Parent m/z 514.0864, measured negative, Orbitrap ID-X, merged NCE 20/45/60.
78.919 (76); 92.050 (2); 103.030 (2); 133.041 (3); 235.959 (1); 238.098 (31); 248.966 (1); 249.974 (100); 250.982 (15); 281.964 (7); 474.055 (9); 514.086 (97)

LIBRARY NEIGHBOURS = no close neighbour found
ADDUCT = [M-H]-
FORMULA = C26H22BrN5O2
DIAGNOSTIC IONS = 78.919 = bromide
GROUPS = amide; aniline nitrogen; benzene ring; pyridine; pyrimidine; aryl bromide; alkyne
SMILES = C#CCN(Cc1cc2c(=O)nc(C)[nH]c2cc1Br)c1ccc(C(=O)NCc2cccnc2)cc1
